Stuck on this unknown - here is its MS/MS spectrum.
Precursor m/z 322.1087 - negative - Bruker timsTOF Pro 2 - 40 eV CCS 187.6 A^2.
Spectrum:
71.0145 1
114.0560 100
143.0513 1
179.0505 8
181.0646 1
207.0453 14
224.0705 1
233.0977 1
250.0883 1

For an [M-H]- ion, the uncharged species has mass 322.1087 + 1.0073 = 323.1160 Da.
Even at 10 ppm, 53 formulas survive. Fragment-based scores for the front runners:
C19H17NO4 +0.7 ppm, 100%
C13H18N5O3P +3.9 ppm, 100%
C12H14FN7O3 +5.4 ppm, 100%
Coverage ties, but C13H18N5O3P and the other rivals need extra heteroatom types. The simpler C19H17NO4 is right (+0.7 ppm; RDBE 12).
The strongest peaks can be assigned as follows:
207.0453 C14H7O2-, loss of C5H9NO2
179.0505 C13H7O-, loss of C6H9NO3
114.0560 C5H8NO2-, loss of C14H8O2
Fragments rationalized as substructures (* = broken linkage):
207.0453 *C(=O)Cc1cc2c(ccc3ccccc32)o1
179.0505 *Cc1cc2c(ccc3ccccc32)o1
114.0560 *NC1CC(C(=O)O)C1
Note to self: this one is O=C(Cc1cc2c(ccc3ccccc32)o1)NC1CC(C(=O)O)C1, C19H17NO4.
